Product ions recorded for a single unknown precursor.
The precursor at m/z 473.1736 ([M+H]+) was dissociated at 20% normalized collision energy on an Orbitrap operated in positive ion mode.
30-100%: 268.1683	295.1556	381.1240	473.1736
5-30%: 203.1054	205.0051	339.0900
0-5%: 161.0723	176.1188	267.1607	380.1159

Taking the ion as [M+H]+, the neutral mass is 473.1736 - 1.0073 = 472.1663 Da.
Got 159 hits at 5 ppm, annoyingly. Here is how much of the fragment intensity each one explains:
C26H25N4O3P -0.2 ppm, 100%
C17H23ClF2N10O2 +0.3 ppm, 100%
C27H25ClN4O2 -0.6 ppm, 100%
C16H23F2N10O3P +0.6 ppm, 100%
C25H21FN6O3 +0.9 ppm, 100%
Fragments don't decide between C27H25ClN4O2 and C26H25N4O3P here. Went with C27H25ClN4O2 (-0.6 ppm, RDBE 17).
The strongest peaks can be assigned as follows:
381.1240 C21H20ClN3O2+, loss of C6H6N
339.0900 C19H16ClN2O2+, loss of C8H10N2
295.1556 C17H19N4O+, loss of C10H7ClO
205.0051 C11H6ClO2+, loss of C16H20N4
Parts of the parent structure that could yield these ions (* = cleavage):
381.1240 *N(C(=O)c1ccc(-c2ccc(Cl)cc2)o1)c1ccc(N2CCNCC2)cc1
295.1556 *C(=O)N(Cc1ccccn1)c1ccc(N2CCNCC2)cc1
205.0051 *C(=O)c1ccc(-c2ccc(Cl)cc2)o1
Compound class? Anilides
Name: MK2-IN-1; Formula: C27H25ClN4O2; SMILES: O=C(c1ccc(-c2ccc(Cl)cc2)o1)N(Cc1ccccn1)c1ccc(N2CCNCC2)cc1
